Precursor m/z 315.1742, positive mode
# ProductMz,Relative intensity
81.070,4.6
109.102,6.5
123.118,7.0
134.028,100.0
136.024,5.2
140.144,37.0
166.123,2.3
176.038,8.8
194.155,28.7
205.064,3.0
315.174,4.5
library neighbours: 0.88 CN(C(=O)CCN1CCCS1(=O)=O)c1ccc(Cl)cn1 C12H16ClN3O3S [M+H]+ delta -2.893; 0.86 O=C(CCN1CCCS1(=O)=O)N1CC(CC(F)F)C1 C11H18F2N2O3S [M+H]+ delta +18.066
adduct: [M+H]+
formula: C15H26N2O3S
smiles: CC1(C)CN(C(=O)CCN2CCCS2(=O)=O)C2CCCC21
instrument: Bruker timsTOF Pro 2
collision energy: 40 eV
ccs: 171.1
